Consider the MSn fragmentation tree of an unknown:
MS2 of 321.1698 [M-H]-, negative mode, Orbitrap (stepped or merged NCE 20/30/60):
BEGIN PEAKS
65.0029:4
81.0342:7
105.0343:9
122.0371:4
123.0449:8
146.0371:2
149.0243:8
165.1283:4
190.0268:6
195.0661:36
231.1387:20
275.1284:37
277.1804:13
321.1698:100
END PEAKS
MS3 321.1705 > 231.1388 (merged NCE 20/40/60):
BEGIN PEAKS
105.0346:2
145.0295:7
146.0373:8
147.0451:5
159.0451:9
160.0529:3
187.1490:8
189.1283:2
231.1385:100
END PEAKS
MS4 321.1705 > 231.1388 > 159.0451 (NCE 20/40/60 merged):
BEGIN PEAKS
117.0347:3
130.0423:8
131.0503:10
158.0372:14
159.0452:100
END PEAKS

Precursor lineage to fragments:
C18H25O5- -(C3H6O3)-> C15H19O2- -(C5H12)-> C10H7O2-
From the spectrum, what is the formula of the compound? C18H26O5
Deduced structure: CCCCCCCC(=O)c1c(O)cc(O)cc1CC(=O)OCC
Identify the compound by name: Cytosporone b
